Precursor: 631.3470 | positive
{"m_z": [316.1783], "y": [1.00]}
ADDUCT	[2M+H]+
FORMULA	C16H21N5O2
FRAGMENTS	316.1783 C16H22N5O2+
INSTRUMENT	Bruker timsTOF Pro 2
COLLISION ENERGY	20 eV
CCS	288.0
